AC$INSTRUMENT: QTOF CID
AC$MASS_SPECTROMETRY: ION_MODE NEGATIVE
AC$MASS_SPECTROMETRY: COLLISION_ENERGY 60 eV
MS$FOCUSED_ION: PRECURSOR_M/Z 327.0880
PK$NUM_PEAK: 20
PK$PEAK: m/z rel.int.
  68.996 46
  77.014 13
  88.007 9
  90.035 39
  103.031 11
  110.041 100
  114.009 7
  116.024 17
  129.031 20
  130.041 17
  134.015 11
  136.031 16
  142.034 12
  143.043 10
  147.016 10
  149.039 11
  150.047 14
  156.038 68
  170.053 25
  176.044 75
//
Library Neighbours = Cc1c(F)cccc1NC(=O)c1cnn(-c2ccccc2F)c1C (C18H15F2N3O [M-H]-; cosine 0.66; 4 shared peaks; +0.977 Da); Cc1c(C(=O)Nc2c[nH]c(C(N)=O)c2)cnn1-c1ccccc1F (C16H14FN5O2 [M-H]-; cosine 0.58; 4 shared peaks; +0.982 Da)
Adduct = [M-H]-
Neutral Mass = 328.0947
Formula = C14H12F4N4O
Precursor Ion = C14H11F4N4O-
Smiles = CN(CC(=O)Nc1cccc(F)c1)c1nccc(C(F)(F)F)n1
Name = N-(3-fluorophenyl)-2-{methyl[4-(trifluoromethyl)pyrimidin-2-yl]amino}acetamide
